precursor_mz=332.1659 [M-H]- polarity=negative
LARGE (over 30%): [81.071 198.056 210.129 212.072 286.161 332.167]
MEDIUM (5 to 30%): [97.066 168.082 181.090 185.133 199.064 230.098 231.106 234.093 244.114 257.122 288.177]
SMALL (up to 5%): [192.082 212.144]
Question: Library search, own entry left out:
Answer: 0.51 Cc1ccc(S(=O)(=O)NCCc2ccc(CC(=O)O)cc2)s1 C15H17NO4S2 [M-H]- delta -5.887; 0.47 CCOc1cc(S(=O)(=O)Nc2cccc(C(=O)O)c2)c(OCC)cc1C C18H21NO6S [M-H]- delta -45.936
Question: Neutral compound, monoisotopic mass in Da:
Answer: 333.1729
Question: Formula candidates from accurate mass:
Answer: C22H23NO2 (+0.9 ppm), C17H26F3NS (-1.9 ppm), C11H26ClF2N5O2 (-3.4 ppm); 16 CHNOPSFCl formulas within 5 ppm
Question: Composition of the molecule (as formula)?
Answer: C22H23NO2
Question: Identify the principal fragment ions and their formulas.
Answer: 212.072 C13H10NO2-; 210.129 C15H16N-; 198.056 C12H8NO2-
Question: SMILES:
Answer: Oc1cc(-c2ccccc2)n(Cc2ccccc2)c(=O)c1CCCC
Question: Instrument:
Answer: Orbitrap ID-X
Question: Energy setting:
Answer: NCE 45%
